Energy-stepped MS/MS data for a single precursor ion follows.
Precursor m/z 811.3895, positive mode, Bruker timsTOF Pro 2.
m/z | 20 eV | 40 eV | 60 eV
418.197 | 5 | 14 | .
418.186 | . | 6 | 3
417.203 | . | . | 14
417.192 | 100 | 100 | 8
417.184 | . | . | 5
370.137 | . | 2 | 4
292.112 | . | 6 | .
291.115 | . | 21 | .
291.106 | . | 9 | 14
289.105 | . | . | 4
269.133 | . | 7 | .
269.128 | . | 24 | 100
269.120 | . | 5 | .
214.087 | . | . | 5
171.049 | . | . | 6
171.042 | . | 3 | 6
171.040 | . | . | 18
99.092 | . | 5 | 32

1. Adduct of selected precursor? [2M+Na]+
2. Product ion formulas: 269.128 C16H17N2O2+, 99.092 C5H11N2+
3. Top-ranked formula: C22H26N4O3
4. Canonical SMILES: CC(C)(C)c1nc(CN2CCN(C(=O)c3cc4ccccc4cc3O)CC2)no1
